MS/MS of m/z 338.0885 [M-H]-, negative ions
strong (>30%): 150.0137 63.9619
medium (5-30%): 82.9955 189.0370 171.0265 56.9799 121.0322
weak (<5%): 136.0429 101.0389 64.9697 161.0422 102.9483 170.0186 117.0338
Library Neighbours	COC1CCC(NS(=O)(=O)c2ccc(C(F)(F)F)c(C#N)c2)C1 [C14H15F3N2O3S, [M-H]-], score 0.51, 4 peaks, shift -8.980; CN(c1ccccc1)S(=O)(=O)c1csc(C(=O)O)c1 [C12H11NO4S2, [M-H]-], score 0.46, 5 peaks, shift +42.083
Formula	C16H21NO3S2
Precursor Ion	C16H20NO3S2-
Smiles	CC(C)CS(=O)(=O)NCc1ccc(C(O)c2ccccc2)s1
Name	N-({5-[hydroxy(phenyl)methyl]thiophen-2-yl}methyl)-2-methylpropane-1-sulfonamide
Instrument	Orbitrap ID-X
Collision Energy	60% (normalized)
